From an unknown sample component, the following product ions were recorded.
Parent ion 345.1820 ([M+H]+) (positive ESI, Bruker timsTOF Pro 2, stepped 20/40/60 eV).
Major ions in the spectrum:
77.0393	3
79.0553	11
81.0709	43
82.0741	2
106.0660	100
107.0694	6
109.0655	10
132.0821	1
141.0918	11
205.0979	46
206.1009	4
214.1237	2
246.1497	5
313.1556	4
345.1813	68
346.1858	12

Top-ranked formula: C19H24N2O4
Translate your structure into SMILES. COC(=O)C1CCC(Nc2ccc(CC3CC(=O)NC3=O)cc2)CC1
